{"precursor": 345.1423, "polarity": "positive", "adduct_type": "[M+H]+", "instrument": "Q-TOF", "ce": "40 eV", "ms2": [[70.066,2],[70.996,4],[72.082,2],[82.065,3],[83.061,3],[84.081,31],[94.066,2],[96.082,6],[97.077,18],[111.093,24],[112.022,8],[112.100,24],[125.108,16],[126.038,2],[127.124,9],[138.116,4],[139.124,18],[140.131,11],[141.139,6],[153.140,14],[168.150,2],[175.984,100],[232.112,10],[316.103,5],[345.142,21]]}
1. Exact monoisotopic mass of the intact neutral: 344.1341
2. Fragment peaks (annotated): 175.984 C5H6NO2S2+, 153.140 C9H17N2+, 139.124 C8H15N2+, 125.108 C7H13N2+, 112.100 C6H12N2+, 111.093 C6H11N2+, 97.077 C5H9N2+, 84.081 C5H10N+
3. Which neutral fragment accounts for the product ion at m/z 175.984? C9H19N3
4. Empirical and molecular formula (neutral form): C14H24N4O2S2
5. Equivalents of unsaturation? 5
6. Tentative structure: CCN1CCN(C2CN(S(=O)(=O)c3sc(C)nc3C)C2)CC1
